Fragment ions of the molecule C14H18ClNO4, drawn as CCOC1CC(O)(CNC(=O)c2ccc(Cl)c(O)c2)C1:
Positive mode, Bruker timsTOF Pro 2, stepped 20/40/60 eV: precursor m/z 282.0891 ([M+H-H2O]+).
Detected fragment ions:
Abundant (30-100%): 99.000 [C5H4Cl+] 126.995 [C6H4ClO+] 154.989 [C7H4ClO2+]. Less abundant (5-30%): 82.067 104.038 174.088. Low abundance (0-5%): 236.046 [C12H11ClNO2+].
